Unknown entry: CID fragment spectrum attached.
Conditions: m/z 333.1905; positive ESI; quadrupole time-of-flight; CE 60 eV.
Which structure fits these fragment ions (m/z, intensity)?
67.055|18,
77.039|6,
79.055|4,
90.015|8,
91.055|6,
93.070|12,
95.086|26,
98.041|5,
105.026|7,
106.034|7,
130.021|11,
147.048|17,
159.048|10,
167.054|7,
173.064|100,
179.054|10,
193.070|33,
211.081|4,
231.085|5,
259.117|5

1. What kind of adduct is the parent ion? [M+H]+
2. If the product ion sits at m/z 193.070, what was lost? C9H16O
3. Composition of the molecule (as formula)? C15H23F3N4O
4. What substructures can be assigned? aniline nitrogen, morpholine, trifluoromethyl
5. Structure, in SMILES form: CCn1c(CC(F)(F)F)nnc1N1CCOC2(CCCCC2)C1
